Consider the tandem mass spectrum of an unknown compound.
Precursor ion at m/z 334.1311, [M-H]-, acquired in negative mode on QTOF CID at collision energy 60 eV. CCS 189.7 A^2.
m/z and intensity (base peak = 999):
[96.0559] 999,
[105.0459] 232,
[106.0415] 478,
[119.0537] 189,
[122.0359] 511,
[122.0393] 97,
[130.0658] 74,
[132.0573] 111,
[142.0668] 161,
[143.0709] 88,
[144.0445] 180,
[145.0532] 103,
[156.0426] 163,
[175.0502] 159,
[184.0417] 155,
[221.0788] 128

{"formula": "C18H17N5O2", "smiles": "n1c(CC(=O)Nc2cc(C)nn2CCC#N)coc1-c1ccccc1"}
